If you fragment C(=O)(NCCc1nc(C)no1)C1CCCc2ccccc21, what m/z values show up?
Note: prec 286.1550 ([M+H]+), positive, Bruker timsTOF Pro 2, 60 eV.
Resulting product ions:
- 91.055 (100);
- 103.055 (3);
- 115.055 (13);
- 116.062 (24);
- 128.063 (4);
- 129.070 (11);
- 131.086 (64)
